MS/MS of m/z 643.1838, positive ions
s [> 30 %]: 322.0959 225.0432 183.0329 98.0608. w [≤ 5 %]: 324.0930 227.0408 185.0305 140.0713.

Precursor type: [2M+H]+
Assigned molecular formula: C15H16ClN3O3
Peak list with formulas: 322.0959 C15H17ClN3O3+, 225.0432 C10H10ClN2O2+, 98.0608 C5H8NO+
Structure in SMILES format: COc1c(Cl)cccc1-c1noc(CC2CCCC(=O)N2)n1
Instrument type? Bruker timsTOF Pro 2
CE: 40 eV
Collision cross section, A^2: 225.2
